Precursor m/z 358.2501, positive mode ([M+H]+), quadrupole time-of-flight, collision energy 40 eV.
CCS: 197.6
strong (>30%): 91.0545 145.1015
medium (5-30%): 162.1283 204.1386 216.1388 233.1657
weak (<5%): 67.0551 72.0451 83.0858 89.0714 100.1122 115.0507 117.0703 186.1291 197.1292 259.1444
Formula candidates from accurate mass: C20H36ClNO2 (-1.8 ppm), C21H31N3O2 (+3.3 ppm), C10H31N9O5 (-5.6 ppm), C16H31F4N3O (+7.0 ppm); 21 CHNOPSFCl formulas within 10 ppm
Chemical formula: C21H31N3O2
Proposed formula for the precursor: C21H32N3O2+
Key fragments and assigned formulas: 259.1444 C15H19N2O2+, 233.1657 C14H21N2O+, 216.1388 C14H18NO+, 204.1386 C13H18NO+, 162.1283 C11H16N+, 145.1015 C11H13+, 100.1122 C6H14N+, 91.0545 C7H7+
Structure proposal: O=C(CCNC(=O)NC1CCCCC1)NCC1(c2ccccc2)CCC1
